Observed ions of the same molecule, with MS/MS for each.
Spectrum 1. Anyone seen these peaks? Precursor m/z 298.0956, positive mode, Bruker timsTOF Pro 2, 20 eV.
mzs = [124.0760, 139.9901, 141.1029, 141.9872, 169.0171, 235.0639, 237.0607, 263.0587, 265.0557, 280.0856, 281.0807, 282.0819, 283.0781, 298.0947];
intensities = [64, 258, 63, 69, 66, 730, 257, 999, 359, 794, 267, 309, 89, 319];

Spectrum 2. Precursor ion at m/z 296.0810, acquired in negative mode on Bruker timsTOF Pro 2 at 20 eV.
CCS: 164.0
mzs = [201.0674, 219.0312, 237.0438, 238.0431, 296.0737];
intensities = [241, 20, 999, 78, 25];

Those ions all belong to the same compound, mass 297.0883 from 298.0956 as [M+H]+; 297.0883 from 296.0810 as [M-H]-.
formula	C13H16ClN3O3
fragments	from the [M+H]+ precursor, 280.0856 C13H15ClN3O2+; 263.0587 C13H12ClN2O2+; 235.0639 C12H12ClN2O+; 169.0171 C7H6ClN2O+; 139.9901 C6H3ClNO+
smiles	NC(=O)CC1(O)CCCN(C(=O)c2cncc(Cl)c2)C1
